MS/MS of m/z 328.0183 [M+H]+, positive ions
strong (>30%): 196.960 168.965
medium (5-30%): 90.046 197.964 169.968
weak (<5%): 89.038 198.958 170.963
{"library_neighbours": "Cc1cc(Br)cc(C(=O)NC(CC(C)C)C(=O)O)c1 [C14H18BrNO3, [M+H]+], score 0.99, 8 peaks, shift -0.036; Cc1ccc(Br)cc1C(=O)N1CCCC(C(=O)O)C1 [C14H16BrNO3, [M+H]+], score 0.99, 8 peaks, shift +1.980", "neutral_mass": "327.0106", "formula": "C13H14BrNO4", "smiles": "OC(=O)C1CN(C(=O)c2cc(Br)ccc2C)CCO1", "name": "4-(5-bromo-2-methylbenzoyl)morpholine-2-carboxylic acid", "instrument": "Bruker timsTOF Pro 2", "collision_energy": "40 eV", "ccs": "162.4"}
